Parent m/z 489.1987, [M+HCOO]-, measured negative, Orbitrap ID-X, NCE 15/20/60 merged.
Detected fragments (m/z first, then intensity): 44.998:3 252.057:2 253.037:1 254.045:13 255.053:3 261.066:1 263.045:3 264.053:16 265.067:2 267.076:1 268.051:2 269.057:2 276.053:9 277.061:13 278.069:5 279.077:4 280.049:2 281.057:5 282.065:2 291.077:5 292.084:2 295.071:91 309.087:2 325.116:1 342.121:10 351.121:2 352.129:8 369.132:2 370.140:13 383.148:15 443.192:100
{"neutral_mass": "444.2009", "fragments": "443.192 C22H27N4O6-, 295.071 C16H11N2O4-, 254.045 C14H8NO4-", "formula": "C22H28N4O6", "smiles": "O=C1c2c(O)ccc(O)c2C(=O)c2c(NCCNCCO)ccc(NCCNCCO)c21", "name": "mitoxantrone"}
